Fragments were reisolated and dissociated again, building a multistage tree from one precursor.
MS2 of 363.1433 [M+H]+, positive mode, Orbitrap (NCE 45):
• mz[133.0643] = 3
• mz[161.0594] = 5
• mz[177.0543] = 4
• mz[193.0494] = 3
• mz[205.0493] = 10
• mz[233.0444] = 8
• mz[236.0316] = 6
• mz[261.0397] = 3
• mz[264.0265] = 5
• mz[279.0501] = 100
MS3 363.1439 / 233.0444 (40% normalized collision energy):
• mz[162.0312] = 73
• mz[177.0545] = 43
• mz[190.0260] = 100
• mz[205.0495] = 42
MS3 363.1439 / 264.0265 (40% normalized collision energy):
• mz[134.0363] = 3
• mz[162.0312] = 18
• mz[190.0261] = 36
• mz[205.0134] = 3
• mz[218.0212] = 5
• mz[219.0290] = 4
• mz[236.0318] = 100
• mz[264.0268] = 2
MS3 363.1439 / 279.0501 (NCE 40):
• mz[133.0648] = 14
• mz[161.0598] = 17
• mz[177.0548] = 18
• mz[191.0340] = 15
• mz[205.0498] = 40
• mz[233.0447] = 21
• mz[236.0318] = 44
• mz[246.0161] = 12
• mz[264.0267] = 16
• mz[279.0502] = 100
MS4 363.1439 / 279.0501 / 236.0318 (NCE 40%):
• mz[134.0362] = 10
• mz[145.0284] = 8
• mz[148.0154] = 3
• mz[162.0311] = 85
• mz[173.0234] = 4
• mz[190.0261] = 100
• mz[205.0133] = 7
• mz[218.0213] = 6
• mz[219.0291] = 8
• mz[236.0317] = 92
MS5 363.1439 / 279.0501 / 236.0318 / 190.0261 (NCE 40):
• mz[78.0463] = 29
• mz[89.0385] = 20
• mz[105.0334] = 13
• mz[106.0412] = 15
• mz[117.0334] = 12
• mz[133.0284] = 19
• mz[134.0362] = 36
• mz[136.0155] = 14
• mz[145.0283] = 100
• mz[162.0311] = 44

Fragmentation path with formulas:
C19H23O7+, minus C7H14O2 gives C12H9O5+
C19H23O7+, minus C7H15 gives C12H8O7+
C19H23O7+, minus C6H12 gives C13H11O7+, minus C2H3O gives C11H8O6+, minus CH2O2 gives C10H6O4+
Molecular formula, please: C19H22O7
Identified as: CU-CPT22
Putative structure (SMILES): CCCCCCOC(=O)c1cc(=O)c(O)c2c(O)c(O)c(OC)cc2c1
